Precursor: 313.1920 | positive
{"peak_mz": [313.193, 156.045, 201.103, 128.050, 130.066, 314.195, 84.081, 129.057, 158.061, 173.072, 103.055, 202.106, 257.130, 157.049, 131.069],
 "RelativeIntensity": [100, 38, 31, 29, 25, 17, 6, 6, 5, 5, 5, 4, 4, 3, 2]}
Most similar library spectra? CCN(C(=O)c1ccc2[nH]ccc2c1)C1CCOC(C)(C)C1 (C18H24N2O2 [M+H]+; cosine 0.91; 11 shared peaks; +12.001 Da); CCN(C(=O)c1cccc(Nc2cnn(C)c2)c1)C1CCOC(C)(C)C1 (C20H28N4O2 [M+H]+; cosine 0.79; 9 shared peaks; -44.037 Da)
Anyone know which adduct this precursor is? [M+H]+
Top-ranked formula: C19H24N2O2
Can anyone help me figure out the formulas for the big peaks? 257.130 C15H17N2O2+, 201.103 C12H13N2O+, 173.072 C10H9N2O+, 158.061 C10H8NO+, 156.045 C10H6NO+, 130.066 C9H8N+, 128.050 C9H6N+, 84.081 C5H10N+
Any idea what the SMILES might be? c1ncc(C(=O)N(CC)C2CCOC(C)(C)C2)c2ccccc12
Instrument: Bruker timsTOF Pro 2
Collision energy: 20/40/60 eV combined
CCS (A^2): 178.7
